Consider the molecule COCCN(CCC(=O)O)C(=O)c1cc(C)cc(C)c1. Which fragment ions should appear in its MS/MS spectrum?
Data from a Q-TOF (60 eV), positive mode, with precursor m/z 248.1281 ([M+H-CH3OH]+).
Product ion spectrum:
BEGIN PEAKS
77.039/100 [C6H5+]
79.054/51
91.055/5 [C7H7+]
103.055/48 [C8H7+]
105.070/76 [C8H9+]
119.086/11
133.067/4 [C9H9O+]
160.075/4 [C10H10NO+]
END PEAKS
Collision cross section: 155.9
